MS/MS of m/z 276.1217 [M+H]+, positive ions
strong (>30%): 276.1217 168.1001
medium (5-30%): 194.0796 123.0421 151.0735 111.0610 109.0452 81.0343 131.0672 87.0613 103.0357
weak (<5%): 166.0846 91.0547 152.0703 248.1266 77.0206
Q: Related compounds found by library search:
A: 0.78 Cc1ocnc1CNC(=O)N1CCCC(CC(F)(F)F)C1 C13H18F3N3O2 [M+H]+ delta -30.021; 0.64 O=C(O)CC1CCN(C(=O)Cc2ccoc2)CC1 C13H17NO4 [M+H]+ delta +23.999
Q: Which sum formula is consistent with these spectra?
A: C13H16F3NO2
Q: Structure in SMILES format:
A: O=C(Cc1ccoc1)N1CCC(CC(F)(F)F)CC1
Q: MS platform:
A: Bruker timsTOF Pro 2
Q: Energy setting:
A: 20/40/60 eV combined
